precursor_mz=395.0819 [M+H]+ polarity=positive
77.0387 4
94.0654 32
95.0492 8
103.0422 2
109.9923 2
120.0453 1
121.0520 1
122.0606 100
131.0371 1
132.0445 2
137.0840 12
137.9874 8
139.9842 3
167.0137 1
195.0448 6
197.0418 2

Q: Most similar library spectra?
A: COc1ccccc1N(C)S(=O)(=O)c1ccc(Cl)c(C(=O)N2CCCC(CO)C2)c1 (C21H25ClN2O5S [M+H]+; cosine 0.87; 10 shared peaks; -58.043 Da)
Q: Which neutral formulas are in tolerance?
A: C22H13F3N2S (-1.3 ppm), C11H22Cl2FN4O4P (+1.6 ppm), C18H19ClN2O4S (-2.0 ppm), C21H12F2N2O4 (-4.8 ppm), C18H17F2N2O2PS (+7.6 ppm); 213 CHNOPSFCl formulas within 10 ppm
Q: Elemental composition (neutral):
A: C18H19ClN2O4S
Q: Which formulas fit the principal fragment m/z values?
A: 122.0606 C7H8NO+; 95.0492 C6H7O+; 94.0654 C6H8N+; 77.0387 C6H5+
Q: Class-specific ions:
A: 77.0387 = phenyl
Q: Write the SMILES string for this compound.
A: COc1ccccc1N(C)S(=O)(=O)c1ccc(Cl)c(C(=O)N2CCC2)c1
Q: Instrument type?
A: Bruker timsTOF Pro 2
Q: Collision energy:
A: 60 eV
Q: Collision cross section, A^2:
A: 183.6
